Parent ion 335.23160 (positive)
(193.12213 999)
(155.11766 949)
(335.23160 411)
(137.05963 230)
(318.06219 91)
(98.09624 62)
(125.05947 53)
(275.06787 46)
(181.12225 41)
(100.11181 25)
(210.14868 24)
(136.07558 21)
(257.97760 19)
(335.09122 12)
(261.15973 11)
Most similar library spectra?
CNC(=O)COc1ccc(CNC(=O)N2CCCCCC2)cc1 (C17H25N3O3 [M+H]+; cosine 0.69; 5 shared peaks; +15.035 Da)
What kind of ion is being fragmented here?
[M+H]+
Neutral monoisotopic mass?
334.2256
Possible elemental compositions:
C19H33ClF2 (+1.3 ppm), C17H29F3N2O (+3.4 ppm), C19H30N2O3 (-3.9 ppm); 8 CHNOPSFCl formulas within 5 ppm
Anyone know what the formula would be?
C19H30N2O3
Formula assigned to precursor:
C19H31N2O3+
What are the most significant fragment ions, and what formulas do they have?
193.12213 C12H17O2+, 155.11766 C8H15N2O+, 137.05963 C8H9O2+
Structural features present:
methoxy; urea; benzene ring
Output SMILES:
CCCCOc1ccc(CNC(=O)NC2CCCCC2)cc1OC
Instrument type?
Orbitrap ID-X
Which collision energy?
15% (normalized)
